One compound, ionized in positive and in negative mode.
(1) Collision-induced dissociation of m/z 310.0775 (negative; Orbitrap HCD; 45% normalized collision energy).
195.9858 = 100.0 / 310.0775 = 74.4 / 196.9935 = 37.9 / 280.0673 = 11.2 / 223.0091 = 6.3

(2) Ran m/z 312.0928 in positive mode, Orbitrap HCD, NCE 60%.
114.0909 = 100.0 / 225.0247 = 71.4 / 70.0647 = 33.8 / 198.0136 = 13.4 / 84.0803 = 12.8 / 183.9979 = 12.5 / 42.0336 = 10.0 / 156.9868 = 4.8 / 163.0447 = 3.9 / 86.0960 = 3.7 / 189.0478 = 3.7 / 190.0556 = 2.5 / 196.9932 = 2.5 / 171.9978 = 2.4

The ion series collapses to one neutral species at 311.0848 from 310.0775 as [M-H]-, 311.0855 from 312.0928 as [M+H]+.
formula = C14H18ClN3OS
fragments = from the [M+H]+ precursor, 225.0247 C10H10ClN2S+, 183.9979 C8H7ClNS+, 114.0909 C6H12NO+, 84.0803 C5H10N+, 70.0647 C4H8N+
smiles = Cc1cc(Cl)cc2sc(NCCN3CCOCC3)nc12
